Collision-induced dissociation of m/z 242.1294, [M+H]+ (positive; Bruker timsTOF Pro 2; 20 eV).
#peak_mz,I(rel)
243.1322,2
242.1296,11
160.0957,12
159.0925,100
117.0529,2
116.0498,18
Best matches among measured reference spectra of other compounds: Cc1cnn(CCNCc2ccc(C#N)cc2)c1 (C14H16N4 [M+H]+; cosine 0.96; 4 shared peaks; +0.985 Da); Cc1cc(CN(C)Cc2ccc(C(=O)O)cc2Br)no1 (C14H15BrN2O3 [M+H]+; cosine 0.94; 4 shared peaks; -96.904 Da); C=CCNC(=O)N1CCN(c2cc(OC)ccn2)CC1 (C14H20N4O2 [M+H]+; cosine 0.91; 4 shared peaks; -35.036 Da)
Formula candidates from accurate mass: C14H15N3O (+2.5 ppm), C13H20ClNO (-5.1 ppm), C10H21ClFNO2 (-9.8 ppm); 11 CHNOPSFCl formulas within 10 ppm
Formula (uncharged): C14H15N3O
Equivalents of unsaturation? 9
Which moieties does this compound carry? tertiary amine, nitrile, benzene ring
Translate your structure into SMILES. Cc1cc(CN(C)Cc2ccccc2C#N)no1
Give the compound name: 2-({methyl[(5-methyl-1,2-oxazol-3-yl)methyl]amino}methyl)benzonitrile
